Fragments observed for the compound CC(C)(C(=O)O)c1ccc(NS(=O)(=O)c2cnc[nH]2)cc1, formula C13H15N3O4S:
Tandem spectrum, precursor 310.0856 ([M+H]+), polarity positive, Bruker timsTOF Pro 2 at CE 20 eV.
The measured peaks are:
Big peaks (30-100%): [134.0969 179.0945 264.0807]
Mid-size peaks (5-30%): [310.0863]
Small peaks (0-5%): [133.0889]
Collision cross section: 166.4
